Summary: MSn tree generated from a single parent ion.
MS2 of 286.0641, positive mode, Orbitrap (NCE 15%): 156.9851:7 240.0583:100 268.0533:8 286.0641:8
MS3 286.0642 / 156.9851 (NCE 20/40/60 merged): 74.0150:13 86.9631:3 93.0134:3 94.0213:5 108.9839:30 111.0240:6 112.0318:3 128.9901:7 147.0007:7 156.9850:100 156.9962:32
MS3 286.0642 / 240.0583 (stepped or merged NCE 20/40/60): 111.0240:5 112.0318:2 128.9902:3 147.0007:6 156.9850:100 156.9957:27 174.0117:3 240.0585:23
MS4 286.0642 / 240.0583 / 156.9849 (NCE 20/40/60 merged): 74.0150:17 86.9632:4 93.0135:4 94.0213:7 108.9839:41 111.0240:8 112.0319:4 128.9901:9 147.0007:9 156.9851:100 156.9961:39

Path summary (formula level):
C13H14ClFNO3+, minus C6H11NO2 gives C7H3ClFO+
C13H14ClFNO3+, minus CH2O2 gives C12H12ClFNO+, minus C5H9N gives C7H3ClFO+
adduct	[M+H]+
formula	C13H13ClFNO3
name	1-(5-chloro-2-fluorobenzamido)cyclopentane-1-carboxylic acid
smiles	O=C(NC1(C(=O)O)CCCC1)c1cc(Cl)ccc1F
